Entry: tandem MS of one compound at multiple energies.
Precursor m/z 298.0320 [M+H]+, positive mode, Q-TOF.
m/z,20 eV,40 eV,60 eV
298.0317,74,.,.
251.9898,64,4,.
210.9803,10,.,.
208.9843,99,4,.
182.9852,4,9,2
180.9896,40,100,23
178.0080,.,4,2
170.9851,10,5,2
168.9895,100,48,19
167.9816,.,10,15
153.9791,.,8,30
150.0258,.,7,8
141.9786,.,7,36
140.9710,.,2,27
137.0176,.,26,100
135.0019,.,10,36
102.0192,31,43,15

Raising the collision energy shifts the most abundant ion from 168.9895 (C6H5N2S2+) to 137.0176 (C6H5N2S+).
Fragments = 251.9898 C9H6N3O2S2+, 208.9843 C8H5N2OS2+, 180.9896 C7H5N2S2+, 168.9895 C6H5N2S2+, 167.9816 C6H4N2S2+, 137.0176 C6H5N2S+, 135.0019 C6H3N2S+, 102.0192 C3H4NO3+
Formula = C11H11N3O3S2
Smiles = CCOC(=O)NC(=O)CSc1ncnc2ccsc12
